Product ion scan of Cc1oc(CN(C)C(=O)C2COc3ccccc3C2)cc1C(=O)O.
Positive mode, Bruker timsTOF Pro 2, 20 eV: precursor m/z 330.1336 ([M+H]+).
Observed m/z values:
139.0395;100.0 = C7H7O3+
192.1022;19.9 = C11H14NO2+
204.1018;7.1 = C12H14NO2+
330.1339;6.2 = C18H20NO5+
121.0289;3.3 = C7H5O2+
CCS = 178.0
